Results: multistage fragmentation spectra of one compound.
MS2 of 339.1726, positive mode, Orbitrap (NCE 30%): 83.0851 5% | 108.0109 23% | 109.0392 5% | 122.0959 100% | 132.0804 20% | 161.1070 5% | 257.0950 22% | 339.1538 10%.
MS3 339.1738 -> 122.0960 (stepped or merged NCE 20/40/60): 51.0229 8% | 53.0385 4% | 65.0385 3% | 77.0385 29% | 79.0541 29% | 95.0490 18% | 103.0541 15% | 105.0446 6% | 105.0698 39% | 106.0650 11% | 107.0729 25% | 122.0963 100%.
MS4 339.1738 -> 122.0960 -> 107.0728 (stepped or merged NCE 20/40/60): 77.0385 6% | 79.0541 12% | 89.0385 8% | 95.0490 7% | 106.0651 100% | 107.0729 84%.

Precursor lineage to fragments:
C17H27N2O3S+ -(C9H15NO3S)-> C8H12N+ -(CH3)-> C7H9N+
{"adduct": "[M+H]+", "formula": "C17H26N2O3S", "smiles": "Cc1ccc(C)c(NC(=O)CN(C2CCCCC2)S(C)(=O)=O)c1"}
